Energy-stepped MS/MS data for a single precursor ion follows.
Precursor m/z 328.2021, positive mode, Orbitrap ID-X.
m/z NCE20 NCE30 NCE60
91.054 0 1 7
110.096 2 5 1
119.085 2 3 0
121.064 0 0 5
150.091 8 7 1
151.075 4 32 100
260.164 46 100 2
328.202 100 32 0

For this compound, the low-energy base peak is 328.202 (C19H26N3O2+) and the high-energy base peak is 151.075 (C9H11O2+).
ADDUCT	[M+H]+
FORMULA	C19H25N3O2
SMILES	COc1cc(CN2C3CCC2CC(n2cccn2)C3)cc(OC)c1
